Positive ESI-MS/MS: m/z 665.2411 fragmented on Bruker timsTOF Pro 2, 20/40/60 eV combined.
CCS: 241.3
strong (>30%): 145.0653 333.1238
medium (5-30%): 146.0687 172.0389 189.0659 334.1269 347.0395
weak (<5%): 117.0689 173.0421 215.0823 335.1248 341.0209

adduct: [2M+H]+
neutral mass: 332.1161
formula: C20H16N2O3
precursor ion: C40H33N4O6+
smiles: CC(NC(=O)c1c[nH]c(=O)c2ccccc12)c1cc2ccccc2o1
name: N-[1-(1-benzofuran-2-yl)ethyl]-1-oxo-1,2-dihydroisoquinoline-4-carboxamide
